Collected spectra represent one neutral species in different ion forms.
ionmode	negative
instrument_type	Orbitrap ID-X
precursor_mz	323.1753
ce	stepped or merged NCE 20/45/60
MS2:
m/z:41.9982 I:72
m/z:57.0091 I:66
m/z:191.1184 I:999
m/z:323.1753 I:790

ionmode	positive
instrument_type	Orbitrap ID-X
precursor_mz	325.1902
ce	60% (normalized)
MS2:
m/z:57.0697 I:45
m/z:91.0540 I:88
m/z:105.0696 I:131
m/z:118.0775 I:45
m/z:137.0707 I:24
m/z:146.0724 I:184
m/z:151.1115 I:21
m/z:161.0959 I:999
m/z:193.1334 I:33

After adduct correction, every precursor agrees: 324.1826 from 323.1753 as [M-H]-; 324.1829 from 325.1902 as [M+H]+.
Q: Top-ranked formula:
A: C20H24N2O2
Q: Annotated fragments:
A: from the [M-H]- precursor, 191.1184 C11H15N2O-; 57.0091 CHN2O-; 41.9982 CNO-
Q: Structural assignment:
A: CC(C)(C)c1ccc(C(=O)NNC(=O)CCc2ccccc2)cc1
